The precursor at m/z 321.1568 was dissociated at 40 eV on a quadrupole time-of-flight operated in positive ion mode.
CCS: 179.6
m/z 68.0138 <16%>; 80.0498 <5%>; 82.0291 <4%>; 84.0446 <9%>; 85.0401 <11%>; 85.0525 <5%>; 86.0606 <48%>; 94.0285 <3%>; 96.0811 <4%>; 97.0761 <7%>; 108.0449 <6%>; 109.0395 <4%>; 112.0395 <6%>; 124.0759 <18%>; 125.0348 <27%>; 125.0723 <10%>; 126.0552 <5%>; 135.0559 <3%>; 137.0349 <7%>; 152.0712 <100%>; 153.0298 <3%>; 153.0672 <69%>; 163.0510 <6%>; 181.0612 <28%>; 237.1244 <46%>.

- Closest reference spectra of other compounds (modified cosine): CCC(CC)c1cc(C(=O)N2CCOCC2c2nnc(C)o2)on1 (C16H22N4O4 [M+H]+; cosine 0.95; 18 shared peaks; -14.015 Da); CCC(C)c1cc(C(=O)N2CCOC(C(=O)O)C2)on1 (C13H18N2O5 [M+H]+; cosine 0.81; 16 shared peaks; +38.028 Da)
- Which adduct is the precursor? [M+H]+
- Possible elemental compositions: C8H17F5N8 (-0.3 ppm), C15H20N4O4 (+3.3 ppm), C13H22F2N4OS (+4.0 ppm), C15H28O3S2 (+4.8 ppm), C15H20F4N2O (-5.2 ppm); 32 CHNOPSFCl formulas within 10 ppm
- What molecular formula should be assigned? C15H20N4O4
- What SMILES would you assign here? CCC(C)c1cc(C(=O)N2CCOCC2c2nnc(C)o2)on1
